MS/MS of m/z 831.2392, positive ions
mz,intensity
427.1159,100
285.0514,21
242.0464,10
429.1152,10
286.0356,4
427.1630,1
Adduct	[2M+Na]+
Neutral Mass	404.1251
Formula	C19H21ClN4O4
Instrument	Bruker timsTOF Pro 2
Collision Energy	60 eV
Ccs	283.6
